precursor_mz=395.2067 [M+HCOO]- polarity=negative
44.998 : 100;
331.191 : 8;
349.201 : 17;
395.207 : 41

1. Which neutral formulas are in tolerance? C13H27FN6O4 (+2.0 ppm), C20H30O5 (-2.4 ppm), C21H34S2 (-4.8 ppm); 12 CHNOPSFCl formulas within 5 ppm
2. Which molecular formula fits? C20H30O5
3. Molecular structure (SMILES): C=C1C(=O)C23C(O)CC4C(C)(C)CCC(O)C4(CO)C2CCC1C3O
4. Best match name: kamebakaurin
5. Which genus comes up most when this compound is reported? Isodon
6. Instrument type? Orbitrap ID-X
7. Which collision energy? NCE 20%
